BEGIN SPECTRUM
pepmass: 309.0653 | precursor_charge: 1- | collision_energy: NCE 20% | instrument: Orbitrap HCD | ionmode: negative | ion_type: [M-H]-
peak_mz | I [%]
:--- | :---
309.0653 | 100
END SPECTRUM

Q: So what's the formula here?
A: C12H14N4O4S
